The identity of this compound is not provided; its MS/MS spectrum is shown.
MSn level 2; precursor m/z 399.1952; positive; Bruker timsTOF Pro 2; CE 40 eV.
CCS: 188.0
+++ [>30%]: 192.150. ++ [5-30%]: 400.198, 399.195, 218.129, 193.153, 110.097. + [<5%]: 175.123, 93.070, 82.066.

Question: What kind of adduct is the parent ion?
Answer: [M+H]+
Question: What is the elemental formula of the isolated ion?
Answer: C22H28ClN4O+
Question: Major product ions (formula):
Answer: 218.129 C12H16N3O+, 192.150 C11H18N3+, 110.097 C7H12N+
Question: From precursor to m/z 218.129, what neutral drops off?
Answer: C10H12ClN
Question: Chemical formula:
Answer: C22H27ClN4O
Question: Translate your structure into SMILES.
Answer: Cn1nccc1C1CC2CCC(C1)N2C(=O)NCC1(c2ccc(Cl)cc2)CC1
